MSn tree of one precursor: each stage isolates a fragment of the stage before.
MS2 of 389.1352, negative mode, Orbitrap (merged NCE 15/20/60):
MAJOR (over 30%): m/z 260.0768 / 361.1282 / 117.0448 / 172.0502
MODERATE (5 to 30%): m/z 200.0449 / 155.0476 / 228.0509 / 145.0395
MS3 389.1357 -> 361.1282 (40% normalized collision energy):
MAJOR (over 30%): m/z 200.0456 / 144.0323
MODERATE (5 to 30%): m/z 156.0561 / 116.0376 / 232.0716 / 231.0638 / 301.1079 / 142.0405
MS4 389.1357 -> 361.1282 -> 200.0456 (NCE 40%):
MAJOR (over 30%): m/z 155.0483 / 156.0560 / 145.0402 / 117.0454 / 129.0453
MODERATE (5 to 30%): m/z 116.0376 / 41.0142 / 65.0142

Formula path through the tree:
C20H17N6O3- -(N2)-> C20H17N4O3-
1. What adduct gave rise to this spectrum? [M-H]-
2. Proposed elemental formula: C20H18N6O3
3. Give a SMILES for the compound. COC(=O)C(Cc1c[nH]c2ccccc12)NC(=O)c1ccc(-n2cnnn2)cc1
